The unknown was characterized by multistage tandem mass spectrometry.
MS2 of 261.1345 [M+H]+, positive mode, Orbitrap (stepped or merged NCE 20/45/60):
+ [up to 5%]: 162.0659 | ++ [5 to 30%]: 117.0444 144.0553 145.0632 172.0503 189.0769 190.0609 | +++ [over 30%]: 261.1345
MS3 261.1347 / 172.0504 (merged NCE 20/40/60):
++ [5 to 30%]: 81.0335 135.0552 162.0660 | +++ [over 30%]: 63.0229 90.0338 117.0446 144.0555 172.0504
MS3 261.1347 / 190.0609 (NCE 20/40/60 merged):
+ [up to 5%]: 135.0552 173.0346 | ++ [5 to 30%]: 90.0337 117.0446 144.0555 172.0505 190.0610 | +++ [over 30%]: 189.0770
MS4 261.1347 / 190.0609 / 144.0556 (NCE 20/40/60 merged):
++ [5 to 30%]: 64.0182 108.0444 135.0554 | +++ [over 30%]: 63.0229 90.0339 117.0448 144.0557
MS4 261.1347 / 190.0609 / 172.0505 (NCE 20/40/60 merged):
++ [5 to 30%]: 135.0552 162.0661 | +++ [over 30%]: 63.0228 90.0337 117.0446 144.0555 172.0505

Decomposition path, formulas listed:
C13H17N4O2+, minus C4H11NO gives C9H6N3O+
{"formula": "C13H16N4O2", "smiles": "CCC(CO)NC(=O)c1ccc2c(N)ncnc2c1"}
